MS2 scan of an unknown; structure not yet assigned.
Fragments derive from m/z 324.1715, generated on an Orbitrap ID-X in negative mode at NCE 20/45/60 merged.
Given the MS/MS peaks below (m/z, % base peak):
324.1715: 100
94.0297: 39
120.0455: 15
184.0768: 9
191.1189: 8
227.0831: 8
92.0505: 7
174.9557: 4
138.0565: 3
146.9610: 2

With [M-H]- as the ion type, we get M = 324.1715 + 1.0073 = 325.1788.
Mass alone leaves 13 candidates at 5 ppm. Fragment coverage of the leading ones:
C9H21F2N9O2 +0.5 ppm, 78%
C19H23N3O2 -0.8 ppm, 94%
C12H20FN9O +4.0 ppm, 82%
Flag: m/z 227.0831 has no C12H20FN9O-derived formula; C19H23N3O2 gives C13H11N2O2-.
On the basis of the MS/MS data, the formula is C19H23N3O2 (-0.8 ppm; 10 rings and double bonds).
Fragment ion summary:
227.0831 C13H11N2O2-, loss of C6H11N
191.1189 C11H15N2O-, loss of C8H7NO
138.0565 C7H8NO2-, loss of C12H14N2
120.0455 C7H6NO-, loss of C12H16N2O
94.0297 C5H4NO-, loss of C14H18N2O
92.0505 C6H6N-, loss of C13H16N2O2
Annotation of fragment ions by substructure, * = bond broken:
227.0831 *n1cc(C(=O)NCc2ccccc2)ccc1=O
191.1189 *c1ccc(=O)n(CCN2CCCC2)c1
138.0565 *Cn1cc(C(*)=O)ccc1=O
120.0455 *CCn1cc(*)ccc1=O
Answer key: N-BENZYL-6-OXO-1-[2-(PYRROLIDIN-1-YL)ETHYL]-1,6-DIHYDROPYRIDINE-3-CARBOXAMIDE (C19H23N3O2); SMILES O=C(NCc1ccccc1)c1ccc(=O)n(CCN2CCCC2)c1
